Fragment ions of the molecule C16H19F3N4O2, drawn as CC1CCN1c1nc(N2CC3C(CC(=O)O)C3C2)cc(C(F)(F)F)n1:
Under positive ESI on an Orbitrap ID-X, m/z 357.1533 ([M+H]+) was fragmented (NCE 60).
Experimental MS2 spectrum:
43.0178 [9] C2H3O+;
53.0384 [36] C4H5+;
55.0540 [19] C4H7+;
57.0334 [12] C3H5O+;
79.0539 [54] C6H7+;
81.0332 [48] C5H5O+;
83.0488 [12] C5H7O+;
95.0489 [10] C6H7O+;
107.0490 [18] C7H7O+;
191.0540 [59] C6H6F3N4+;
203.0540 [47] C7H6F3N4+;
217.0696 [19] C8H8F3N4+;
228.0746 [11] C10H9F3N3+;
241.0692 [9] C10H8F3N4+;
255.0856 [100] C11H10F3N4+;
315.1064 [16] C13H14F3N4O2+
